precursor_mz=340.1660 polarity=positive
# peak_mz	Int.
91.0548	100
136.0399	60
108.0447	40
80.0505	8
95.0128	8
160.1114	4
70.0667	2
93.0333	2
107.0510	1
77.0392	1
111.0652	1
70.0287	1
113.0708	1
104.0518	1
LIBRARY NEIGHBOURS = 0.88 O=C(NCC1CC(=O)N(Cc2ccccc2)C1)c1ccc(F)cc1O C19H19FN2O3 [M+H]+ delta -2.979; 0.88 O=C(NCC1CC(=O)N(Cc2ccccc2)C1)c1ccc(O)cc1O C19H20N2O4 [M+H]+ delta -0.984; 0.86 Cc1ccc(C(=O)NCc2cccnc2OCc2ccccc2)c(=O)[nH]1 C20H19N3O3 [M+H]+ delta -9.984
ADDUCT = [M+H]+
FORMULA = C19H21N3O3
FRAGMENTS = 136.0399 C7H6NO2+, 108.0447 C6H6NO+, 91.0548 C7H7+
DIAGNOSTIC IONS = 91.0548 = benzyl/tropylium
SMILES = Cc1nc(O)ccc1C(=O)NC1CCCN(Cc2ccccc2)C1=O
INSTRUMENT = Bruker timsTOF Pro 2
COLLISION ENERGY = 60 eV
CCS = 185.8
